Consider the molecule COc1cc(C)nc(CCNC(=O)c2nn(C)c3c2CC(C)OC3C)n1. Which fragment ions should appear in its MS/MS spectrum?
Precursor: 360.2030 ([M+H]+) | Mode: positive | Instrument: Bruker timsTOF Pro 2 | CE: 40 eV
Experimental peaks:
m/z | Relative intensity | ion
----- | ----- | -----
149.0716 | 7.7 | C8H9N2O+
151.0873 | 100.0 | C8H11N2O+
193.0981 | 21.9 | C10H13N2O2+
CCS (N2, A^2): 191.2
